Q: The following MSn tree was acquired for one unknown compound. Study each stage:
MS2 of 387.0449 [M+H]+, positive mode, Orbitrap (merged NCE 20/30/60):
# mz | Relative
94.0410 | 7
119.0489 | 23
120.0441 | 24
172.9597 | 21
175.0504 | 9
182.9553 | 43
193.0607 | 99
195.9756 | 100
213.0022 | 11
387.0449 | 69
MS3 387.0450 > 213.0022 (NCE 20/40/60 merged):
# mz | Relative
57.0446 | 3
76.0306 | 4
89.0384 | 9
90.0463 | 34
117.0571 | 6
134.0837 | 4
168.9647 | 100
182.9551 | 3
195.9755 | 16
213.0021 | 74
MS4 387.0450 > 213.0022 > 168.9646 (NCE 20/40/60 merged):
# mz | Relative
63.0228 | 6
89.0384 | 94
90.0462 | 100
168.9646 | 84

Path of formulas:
C17H16BrN4O2+ -(C9H6N2O2)-> C8H10BrN2+ -(CH4N2)-> C7H6Br+
What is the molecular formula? C17H15BrN4O2
Propose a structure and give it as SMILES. CC(=NNC(=O)c1cc(-c2ccc(C)o2)[nH]n1)c1ccc(Br)cc1
